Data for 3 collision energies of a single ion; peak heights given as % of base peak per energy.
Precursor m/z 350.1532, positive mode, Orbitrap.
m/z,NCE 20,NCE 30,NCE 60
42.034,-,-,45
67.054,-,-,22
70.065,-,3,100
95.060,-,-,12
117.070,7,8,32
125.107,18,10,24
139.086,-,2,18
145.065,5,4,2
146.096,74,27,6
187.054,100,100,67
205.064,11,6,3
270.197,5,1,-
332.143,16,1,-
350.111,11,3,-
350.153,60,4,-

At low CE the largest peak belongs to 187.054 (C7H11N2O2S+); by high CE, 70.065 (C4H8N+) is largest.
Precursor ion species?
[M+H]+
Molecular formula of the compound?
C17H23N3O3S
Please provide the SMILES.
CCn1nc(C)c(S(=O)(=O)NCC2Cc3ccccc3CO2)c1C
